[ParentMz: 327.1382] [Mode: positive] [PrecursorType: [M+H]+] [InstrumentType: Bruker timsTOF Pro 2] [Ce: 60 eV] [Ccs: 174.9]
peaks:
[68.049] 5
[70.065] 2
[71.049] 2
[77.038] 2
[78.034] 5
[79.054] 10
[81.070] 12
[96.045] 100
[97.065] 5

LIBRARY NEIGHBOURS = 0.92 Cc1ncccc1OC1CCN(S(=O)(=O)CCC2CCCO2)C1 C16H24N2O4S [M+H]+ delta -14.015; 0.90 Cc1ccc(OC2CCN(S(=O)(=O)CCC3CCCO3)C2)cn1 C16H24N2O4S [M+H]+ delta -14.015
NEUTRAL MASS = 326.1300
CANDIDATE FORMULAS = C15H28ClFS2 (+1.3 ppm), C15H22N2O4S (+2.7 ppm), C13H19FN6OS (-4.9 ppm), C8H14F4N10 (-9.1 ppm), C11H24FN4O2PS (-9.9 ppm); 54 CHNOPSFCl formulas within 10 ppm
FORMULA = C15H22N2O4S
FRAGMENTS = 97.065 C6H9O+; 96.045 C5H6NO+; 81.070 C6H9+; 79.054 C6H7+; 68.049 C4H6N+
RDBE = 6
SMILES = O=S(=O)(CCC1CCCO1)N1CCC(Oc2cccnc2)C1
